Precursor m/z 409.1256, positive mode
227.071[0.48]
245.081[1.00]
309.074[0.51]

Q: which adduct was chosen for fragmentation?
[M+Na]+
Monoisotopic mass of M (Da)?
386.1366
Which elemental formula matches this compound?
C21H22O7
Class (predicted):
Phenylpropanoids and polyketides > Coumarins and derivatives > Pyranocoumarins
Compound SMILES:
CC=C(C)C(=O)OC1c2c(ccc3ccc(=O)oc23)OC(C)(C)C1OC(C)=O
Name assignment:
Pteryxin
Instrument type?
Orbitrap ID-X
Which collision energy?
NCE 30
